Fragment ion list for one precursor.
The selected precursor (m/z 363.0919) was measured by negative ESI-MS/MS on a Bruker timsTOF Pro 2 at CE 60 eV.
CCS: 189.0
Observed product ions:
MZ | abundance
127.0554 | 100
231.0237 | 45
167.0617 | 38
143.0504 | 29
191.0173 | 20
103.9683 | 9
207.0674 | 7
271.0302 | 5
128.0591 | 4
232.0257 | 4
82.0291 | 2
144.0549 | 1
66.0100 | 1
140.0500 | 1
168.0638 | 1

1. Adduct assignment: [M-H]-
2. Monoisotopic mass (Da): 364.0994
3. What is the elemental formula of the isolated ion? C19H15N4O2S-
4. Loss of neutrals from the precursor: C7H8 (toluene) to 271.0302
5. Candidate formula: C19H16N4O2S
6. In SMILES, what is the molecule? c1cccc(Cn2cnnc2NS(=O)(=O)c2ccc3ccccc3c2)c1
